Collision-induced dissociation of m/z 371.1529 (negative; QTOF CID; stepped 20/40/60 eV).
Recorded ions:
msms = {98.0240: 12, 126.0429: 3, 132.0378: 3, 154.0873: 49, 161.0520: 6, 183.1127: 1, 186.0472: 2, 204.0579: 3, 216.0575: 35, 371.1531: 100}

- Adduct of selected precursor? [M-H]-
- Formula, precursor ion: C19H20FN4O3-
- What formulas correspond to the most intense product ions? 216.0575 C11H7FN3O-; 161.0520 C9H6FN2-; 154.0873 C8H12NO2-; 126.0429 C5H6N2O2-; 98.0240 C4H4NO2-
- Peak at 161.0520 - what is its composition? C9H6FN2-
- what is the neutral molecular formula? C19H21FN4O3
- Hydrogen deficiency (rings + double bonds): 11
- Structure, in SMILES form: C(=O)(NCc1cc(COC(C)(C)C)on1)c1c[nH]nc1-c1ccc(F)cc1
